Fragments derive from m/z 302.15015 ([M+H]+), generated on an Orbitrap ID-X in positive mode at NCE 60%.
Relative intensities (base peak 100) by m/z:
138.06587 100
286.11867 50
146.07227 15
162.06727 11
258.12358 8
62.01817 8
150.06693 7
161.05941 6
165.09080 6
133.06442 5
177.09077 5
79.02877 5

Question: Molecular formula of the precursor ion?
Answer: C16H20N3O3+
Question: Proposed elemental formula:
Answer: C16H19N3O3
Question: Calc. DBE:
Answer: 9
Question: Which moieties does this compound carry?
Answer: methoxy; aniline nitrogen; benzene ring; pyrimidine
Question: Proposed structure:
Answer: c12cc(OC)c(OC)cc1CN(c1cc(OC)ncn1)CC2
